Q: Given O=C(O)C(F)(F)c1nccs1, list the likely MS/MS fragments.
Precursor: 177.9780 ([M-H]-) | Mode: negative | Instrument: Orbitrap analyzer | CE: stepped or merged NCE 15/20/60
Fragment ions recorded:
mass=133.988, height=1.00 [C4H2F2NS-]
mass=83.991, height=0.30 [C3H2NS-]
mass=50.003, height=0.27
mass=177.978, height=0.03 [C5H2F2NO2S-]
